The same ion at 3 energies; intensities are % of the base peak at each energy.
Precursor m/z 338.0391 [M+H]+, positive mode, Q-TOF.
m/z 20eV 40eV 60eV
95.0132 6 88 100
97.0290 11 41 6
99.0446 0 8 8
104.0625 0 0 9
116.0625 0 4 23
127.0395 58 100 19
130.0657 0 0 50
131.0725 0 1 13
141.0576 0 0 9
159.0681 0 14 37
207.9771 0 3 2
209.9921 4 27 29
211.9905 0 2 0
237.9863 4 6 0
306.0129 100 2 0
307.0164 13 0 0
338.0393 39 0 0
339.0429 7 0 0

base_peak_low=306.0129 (C14H13BrNO2+); base_peak_high=95.0132 (C5H3O2+)
{"formula": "C15H16BrNO3", "smiles": "COC(=O)C1(C(=O)N2CCc3ccc(Br)cc3C2)CC1"}
